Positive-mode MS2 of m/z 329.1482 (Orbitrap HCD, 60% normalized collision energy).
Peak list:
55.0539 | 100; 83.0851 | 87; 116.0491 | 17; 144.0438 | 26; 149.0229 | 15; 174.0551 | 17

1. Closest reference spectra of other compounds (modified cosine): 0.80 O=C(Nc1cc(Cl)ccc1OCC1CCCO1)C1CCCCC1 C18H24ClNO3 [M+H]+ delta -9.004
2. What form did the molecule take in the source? [M+H]+
3. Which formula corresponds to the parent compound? C18H20N2O4
4. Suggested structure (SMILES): O=C(CC1CCCC1)NCc1cc(-c2ccc3c(c2)OCO3)on1
